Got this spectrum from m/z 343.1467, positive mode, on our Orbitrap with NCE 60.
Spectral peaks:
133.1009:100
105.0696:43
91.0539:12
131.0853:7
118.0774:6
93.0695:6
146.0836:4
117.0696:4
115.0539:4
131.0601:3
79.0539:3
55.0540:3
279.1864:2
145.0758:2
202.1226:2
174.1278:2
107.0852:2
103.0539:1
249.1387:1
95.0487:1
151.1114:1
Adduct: [M+H]+
Formula: C19H22N2O2S
Groups: benzene ring, imidazole
Smiles: Cc1cc2ncn(S(=O)(=O)c3c(C)c(C)cc(C)c3C)c2cc1C
Name: 5,6-dimethyl-1-[(2,3,5,6-tetramethylphenyl)sulfonyl]-1H-benzimidazole
